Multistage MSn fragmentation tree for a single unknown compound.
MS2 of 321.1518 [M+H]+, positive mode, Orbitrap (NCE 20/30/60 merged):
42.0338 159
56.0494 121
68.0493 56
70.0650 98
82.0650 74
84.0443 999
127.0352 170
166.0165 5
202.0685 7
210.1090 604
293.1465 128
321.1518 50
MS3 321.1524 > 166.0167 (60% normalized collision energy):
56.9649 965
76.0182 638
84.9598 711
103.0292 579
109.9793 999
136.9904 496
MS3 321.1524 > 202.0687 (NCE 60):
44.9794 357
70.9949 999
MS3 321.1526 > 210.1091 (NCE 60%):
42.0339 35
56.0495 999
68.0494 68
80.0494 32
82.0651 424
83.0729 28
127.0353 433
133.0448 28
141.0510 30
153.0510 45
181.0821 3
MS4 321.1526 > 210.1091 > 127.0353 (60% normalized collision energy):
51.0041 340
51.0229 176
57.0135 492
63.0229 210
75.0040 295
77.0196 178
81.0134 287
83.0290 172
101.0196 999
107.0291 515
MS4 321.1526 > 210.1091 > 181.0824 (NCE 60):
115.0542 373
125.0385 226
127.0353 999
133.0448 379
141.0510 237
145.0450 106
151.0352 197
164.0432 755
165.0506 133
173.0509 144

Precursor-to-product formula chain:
C16H19F2N4O+ -(C4H5N3O)-> C12H14F2N+ -(C5H9N)-> C7H5F2+
C16H19F2N4O+ -(C4H5N3O)-> C12H14F2N+ -(CH3N)-> C11H11F2+
Neutral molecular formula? C16H18F2N4O
Name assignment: 4-[(3,4-difluorophenyl)methyl]-1-(1-methyl-1H-1,2,3-triazole-4-carbonyl)piperidine
SMILES: Cn1cc(C(=O)N2CCC(Cc3ccc(F)c(F)c3)CC2)nn1
